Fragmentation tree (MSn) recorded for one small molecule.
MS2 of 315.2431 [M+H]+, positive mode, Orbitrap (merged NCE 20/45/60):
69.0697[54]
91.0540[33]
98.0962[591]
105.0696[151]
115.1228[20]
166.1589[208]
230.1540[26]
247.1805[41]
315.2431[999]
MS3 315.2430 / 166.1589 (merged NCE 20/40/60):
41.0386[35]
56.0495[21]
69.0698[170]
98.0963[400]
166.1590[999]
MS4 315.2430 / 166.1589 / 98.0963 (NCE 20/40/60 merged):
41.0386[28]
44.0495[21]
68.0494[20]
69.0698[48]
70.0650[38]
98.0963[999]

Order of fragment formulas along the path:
C20H31N2O+, minus C9H11NO gives C11H20N+, minus C5H8 gives C6H12N+
1. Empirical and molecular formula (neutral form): C20H30N2O
2. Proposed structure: O=C(CCc1ccccc1)NCC1CCN(C2CCCC2)CC1
